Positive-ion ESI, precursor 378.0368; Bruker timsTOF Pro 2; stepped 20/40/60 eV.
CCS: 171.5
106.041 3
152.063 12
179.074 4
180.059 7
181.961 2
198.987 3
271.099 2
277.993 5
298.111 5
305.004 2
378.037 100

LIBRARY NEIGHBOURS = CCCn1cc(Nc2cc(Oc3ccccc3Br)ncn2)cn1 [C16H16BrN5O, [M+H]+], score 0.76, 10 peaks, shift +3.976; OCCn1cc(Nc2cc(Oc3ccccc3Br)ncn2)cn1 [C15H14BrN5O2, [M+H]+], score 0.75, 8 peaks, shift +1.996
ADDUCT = [M+H]+
NEUTRAL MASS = 377.0288
FORMULA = C15H13BrFN5O
FRAGMENTS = 298.111 C15H13FN5O+
NEUTRAL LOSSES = BrH (hydrogen bromide) to 298.111
GROUPS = benzene ring, pyrazole, pyrimidine, aryl bromide
SMILES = FCCn1cc(Nc2cc(Oc3ccccc3Br)ncn2)cn1
NAME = 6-(2-bromophenoxy)-N-[1-(2-fluoroethyl)-1H-pyrazol-4-yl]pyrimidin-4-amine
